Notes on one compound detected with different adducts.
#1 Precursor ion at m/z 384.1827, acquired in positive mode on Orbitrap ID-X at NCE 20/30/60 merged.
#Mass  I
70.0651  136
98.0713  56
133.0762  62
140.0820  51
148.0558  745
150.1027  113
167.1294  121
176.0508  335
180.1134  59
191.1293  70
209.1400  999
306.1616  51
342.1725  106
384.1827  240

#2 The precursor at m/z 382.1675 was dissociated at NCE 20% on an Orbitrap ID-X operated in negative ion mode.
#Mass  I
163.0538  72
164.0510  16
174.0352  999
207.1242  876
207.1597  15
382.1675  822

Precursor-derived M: 383.1754 from 384.1827 as [M+H]+; 383.1748 from 382.1675 as [M-H]-.
Q: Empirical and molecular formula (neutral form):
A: C20H22FN5O2
Q: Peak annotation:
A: from the [M-H]- precursor, 207.1242 C10H15N4O-
Q: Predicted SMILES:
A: CC(=O)Nc1cn[nH]c1C1CCCN(C(=O)Cc2c[nH]c3cc(F)ccc23)C1
